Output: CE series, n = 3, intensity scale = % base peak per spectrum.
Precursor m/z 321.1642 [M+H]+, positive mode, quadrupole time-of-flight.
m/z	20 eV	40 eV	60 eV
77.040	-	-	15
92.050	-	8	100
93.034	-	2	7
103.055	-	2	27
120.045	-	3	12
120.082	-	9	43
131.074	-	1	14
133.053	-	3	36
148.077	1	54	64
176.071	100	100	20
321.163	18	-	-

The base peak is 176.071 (C10H10NO2+) when the collision energy is low and 92.050 (C6H6N+) when it is high.
Write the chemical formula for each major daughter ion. 176.071 C10H10NO2+; 148.077 C9H10NO+; 133.053 C8H7NO+; 131.074 C9H9N+; 120.082 C8H10N+; 120.045 C7H6NO+; 92.050 C6H6N+; 77.040 C6H5+. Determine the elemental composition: C17H24N2O2S. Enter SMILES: O=C(CC)Nc1cccc(C(=O)N2CCSC(C(C)C)C2)c1.
